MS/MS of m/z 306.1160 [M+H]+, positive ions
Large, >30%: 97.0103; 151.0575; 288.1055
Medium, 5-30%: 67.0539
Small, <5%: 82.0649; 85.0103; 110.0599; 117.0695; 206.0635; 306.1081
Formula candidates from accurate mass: C7H21FN5O3PS (+0.2 ppm), C14H13F2N5O (-0.3 ppm), C16H19NO3S (+0.5 ppm); 19 CHNOPSFCl formulas within 5 ppm
What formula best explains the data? C16H19NO3S
Which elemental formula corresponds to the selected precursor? C16H20NO3S+
Q: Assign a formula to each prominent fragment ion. 288.1055 C16H18NO2S+; 151.0575 C9H11S+; 97.0103 C5H5S+
IHD? 8
Functional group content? amide, alcohol, furan, thiophene
Suggested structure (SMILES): O=C(NCC(O)c1ccoc1)C1(c2cccs2)CCCC1
Instrument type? Orbitrap ID-X
CE: NCE 15/20/60 merged
